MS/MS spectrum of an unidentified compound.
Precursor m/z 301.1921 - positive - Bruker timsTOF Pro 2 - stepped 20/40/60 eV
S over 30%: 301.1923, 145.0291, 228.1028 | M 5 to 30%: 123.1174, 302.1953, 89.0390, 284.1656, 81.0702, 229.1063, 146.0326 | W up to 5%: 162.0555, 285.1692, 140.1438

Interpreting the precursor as [M+H]+ gives M = 301.1921 - 1.0073, i.e. 300.1848 Da.
Neutral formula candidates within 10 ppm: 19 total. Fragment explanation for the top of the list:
C10H26ClFN6O +2.5 ppm, 65%
C9H26FN6O2P +3.1 ppm, 66%
C18H24N2O2 +3.5 ppm, 85%
C8H22F2N8O2 +4.8 ppm, 28%
The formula C18H24N2O2 best accounts for the observed fragments, at +3.5 ppm and RDBE 8.
MS2 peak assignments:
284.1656 C18H22NO2+, loss of ammonia (H3N)
228.1028 C14H14NO2+, loss of C4H11N
145.0291 C9H5O2+, loss of C9H20N2
123.1174 C9H15+, loss of C9H10N2O2
89.0390 C7H5+, loss of C11H20N2O2
Fragment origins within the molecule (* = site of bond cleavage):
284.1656 *C(C)(C)CC(CC(*)(C)C)NC(=O)c1cc2ccccc2o1
145.0291 *C(=O)c1cc2ccccc2o1
Assigned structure CC1(C)CC(NC(=O)c2cc3ccccc3o2)CC(C)(C)N1; molecular formula C18H24N2O2.
